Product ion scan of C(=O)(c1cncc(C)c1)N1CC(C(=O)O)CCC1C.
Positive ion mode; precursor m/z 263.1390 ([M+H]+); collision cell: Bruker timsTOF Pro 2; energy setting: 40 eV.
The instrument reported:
#m/z | I(rel) | label
92.0502 | 22.8 | C6H6N+
94.0658 | 29.1 | C6H8N+
96.0815 | 4.0 | C6H10N+
120.0450 | 20.1 | C7H6NO+
122.0606 | 100.0 | C7H8NO+
142.0868 | 9.4 | C7H12NO2+
149.0714 | 13.9 | C8H9N2O+
263.1393 | 3.6 | C14H19N2O3+
CCS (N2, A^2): 163.4
